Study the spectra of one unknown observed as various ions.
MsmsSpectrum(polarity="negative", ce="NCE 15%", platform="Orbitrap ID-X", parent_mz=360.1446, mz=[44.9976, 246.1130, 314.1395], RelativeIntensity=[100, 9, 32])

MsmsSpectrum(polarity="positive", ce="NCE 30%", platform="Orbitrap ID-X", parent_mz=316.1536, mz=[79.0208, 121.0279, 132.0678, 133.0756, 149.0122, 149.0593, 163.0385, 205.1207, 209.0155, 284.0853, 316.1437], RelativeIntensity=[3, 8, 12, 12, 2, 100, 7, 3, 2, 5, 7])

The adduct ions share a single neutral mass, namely 315.1464 from 360.1446 as [M+HCOO]-; 315.1463 from 316.1536 as [M+H]+.
FORMULA	C18H21NO4
FRAGMENTS	from the [M+H]+ precursor, 163.0385 C9H7O3+, 149.0593 C9H9O2+, 121.0279 C7H5O2+
SMILES	c1cc(OCC)ccc1C(=O)NCC(O)(c1ccco1)C1CC1
